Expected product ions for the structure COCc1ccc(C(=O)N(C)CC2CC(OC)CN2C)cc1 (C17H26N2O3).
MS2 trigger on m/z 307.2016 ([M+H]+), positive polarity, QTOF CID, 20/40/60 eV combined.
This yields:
peakList = [(307.202, 999, "C17H27N2O3+"), (128.107, 719, "C7H14NO+"), (149.060, 554, "C9H9O2+"), (89.039, 508, "C7H5+"), (96.081, 276, "C6H10N+"), (94.065, 85, "C6H8N+"), (275.176, 66, "C16H23N2O2+"), (81.057, 51, "C5H7N+"), (82.065, 48, "C5H8N+"), (121.065, 34, "C8H9O+"), (80.050, 33, "C5H6N+")]
CCS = 175.7
